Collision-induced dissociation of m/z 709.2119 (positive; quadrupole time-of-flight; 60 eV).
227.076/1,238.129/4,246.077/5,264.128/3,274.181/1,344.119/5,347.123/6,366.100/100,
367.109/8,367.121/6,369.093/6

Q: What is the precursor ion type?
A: [2M+Na]+
Q: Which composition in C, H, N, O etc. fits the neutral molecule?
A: C16H17N5O2S
Q: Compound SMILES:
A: n1cnc2nc(-c3ccccc3)cc(N3CCC(S(C)(=O)=O)C3)n12
